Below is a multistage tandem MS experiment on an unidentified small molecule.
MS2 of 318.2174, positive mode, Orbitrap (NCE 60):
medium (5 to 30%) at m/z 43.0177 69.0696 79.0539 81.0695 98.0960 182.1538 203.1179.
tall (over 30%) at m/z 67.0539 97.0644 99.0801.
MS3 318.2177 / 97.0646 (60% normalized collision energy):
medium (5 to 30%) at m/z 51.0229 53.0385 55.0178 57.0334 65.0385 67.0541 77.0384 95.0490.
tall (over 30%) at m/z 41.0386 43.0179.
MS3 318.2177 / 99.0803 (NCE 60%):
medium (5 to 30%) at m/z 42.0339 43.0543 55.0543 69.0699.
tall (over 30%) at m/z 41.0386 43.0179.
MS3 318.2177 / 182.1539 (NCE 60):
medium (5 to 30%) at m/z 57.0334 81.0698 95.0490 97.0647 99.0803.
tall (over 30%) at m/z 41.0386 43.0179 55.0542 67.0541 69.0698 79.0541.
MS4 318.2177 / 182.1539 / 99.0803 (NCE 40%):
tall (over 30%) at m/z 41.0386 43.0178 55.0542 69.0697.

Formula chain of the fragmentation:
C18H28N3O2+, minus C12H19N3O gives C6H9O+
C18H28N3O2+, minus C12H17N3O gives C6H11O+
C18H28N3O2+, minus C7H8N2O gives C11H20NO+, minus C5H9N gives C6H11O+
Precursor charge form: [M+H]+. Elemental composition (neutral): C18H27N3O2. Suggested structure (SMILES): C(C1CCOCC1)N1CCC(n2nc(C3CC3)ccc2=O)CC1.
